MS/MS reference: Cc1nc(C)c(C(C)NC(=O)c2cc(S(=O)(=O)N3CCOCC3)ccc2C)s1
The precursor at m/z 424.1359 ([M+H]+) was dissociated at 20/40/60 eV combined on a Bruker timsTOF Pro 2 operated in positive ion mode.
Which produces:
+++ over 30%: 424.137; 140.053
++ 5 to 30%: 114.038; 99.026; 119.050; 268.064; 155.065; 142.052
